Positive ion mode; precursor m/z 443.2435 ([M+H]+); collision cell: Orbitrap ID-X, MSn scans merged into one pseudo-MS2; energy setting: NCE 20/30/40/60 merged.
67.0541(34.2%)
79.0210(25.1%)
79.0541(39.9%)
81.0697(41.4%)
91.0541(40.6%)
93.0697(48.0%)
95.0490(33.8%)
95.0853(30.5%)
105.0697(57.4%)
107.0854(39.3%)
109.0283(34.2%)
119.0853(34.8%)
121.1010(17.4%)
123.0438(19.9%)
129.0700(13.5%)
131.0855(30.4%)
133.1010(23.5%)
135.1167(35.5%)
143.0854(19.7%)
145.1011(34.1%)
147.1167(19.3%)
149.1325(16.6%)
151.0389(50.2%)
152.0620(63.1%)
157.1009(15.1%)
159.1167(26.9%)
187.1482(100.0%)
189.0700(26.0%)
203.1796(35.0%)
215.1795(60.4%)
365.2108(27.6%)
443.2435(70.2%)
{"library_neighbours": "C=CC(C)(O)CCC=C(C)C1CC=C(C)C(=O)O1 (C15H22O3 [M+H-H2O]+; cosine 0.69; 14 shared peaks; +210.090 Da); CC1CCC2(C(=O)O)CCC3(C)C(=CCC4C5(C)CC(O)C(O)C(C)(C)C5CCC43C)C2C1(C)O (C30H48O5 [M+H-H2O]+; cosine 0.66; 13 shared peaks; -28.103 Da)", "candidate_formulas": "C17H28F2N10O2 (-0.6 ppm), C26H34O6 (+1.5 ppm), C21H35ClF4N2O (-2.7 ppm), C21H43ClO3S2 (+4.5 ppm); 58 CHNOPSFCl formulas within 5 ppm", "formula": "C26H34O6", "rdbe": "10", "np_class": "Terpenoids / Steroids", "groups": "ester, alcohol, epoxide, steroid-type tetracycle", "smiles": "CC(=O)OC1C(c2ccc(=O)oc2)C2(C)CCC3C(CCC4CC(O)CCC43C)C23OC13", "name": "Cinobufagin", "main_family": "Bufonidae"}
